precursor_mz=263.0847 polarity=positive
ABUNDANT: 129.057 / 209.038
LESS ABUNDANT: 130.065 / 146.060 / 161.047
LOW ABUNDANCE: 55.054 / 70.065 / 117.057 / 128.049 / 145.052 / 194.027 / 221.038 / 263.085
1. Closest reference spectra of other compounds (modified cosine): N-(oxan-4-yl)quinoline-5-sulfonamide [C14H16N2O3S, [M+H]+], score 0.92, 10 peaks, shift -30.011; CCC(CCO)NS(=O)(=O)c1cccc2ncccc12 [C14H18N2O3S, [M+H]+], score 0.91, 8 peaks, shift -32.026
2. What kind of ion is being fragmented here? [M+H]+
3. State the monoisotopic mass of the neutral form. 262.0776
4. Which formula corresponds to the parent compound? C13H14N2O2S
5. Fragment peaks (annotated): 209.038 C9H9N2O2S+; 130.065 C9H8N+; 129.057 C9H7N+
6. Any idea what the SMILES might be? O=S(=O)(NCC1CC1)c1ccc2ncccc2c1
7. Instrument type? Orbitrap ID-X
8. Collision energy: NCE 45
